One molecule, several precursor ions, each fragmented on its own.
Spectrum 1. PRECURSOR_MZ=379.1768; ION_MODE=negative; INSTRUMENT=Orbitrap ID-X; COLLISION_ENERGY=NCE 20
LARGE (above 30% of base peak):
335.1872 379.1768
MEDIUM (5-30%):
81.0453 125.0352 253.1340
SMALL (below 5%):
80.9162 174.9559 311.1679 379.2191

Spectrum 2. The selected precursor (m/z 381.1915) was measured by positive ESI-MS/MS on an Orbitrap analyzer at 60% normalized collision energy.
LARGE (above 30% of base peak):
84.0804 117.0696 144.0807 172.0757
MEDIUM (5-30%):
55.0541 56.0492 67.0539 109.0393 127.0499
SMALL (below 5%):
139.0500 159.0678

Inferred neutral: 380.1841 from 379.1768 as [M-H]-, 380.1842 from 381.1915 as [M+H]+
Based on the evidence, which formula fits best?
C21H24N4O3
For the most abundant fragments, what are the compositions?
from the [M-H]- precursor, 335.1872 C20H23N4O-; 253.1340 C16H17N2O-; 125.0352 C5H5N2O2-; 81.0453 C4H5N2-
Assigned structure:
Cc1cc(C)c2cc(C(=O)N3CCC(n4ncc(C(=O)O)c4C)CC3)[nH]c2c1
